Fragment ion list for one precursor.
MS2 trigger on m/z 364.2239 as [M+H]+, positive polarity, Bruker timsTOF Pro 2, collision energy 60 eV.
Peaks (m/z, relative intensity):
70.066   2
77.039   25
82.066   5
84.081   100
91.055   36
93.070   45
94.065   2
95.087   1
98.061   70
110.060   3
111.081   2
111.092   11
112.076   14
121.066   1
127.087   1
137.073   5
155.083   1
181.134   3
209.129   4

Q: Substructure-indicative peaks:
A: 84.081 = tetrahydropyridinium (piperidine type)
Q: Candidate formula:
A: C19H29N3O4
Q: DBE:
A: 7
Q: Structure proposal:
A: C1CCCN1C(=O)N1CCCC(C(=O)NC2CC3CC(C(=O)O)CC32)C1
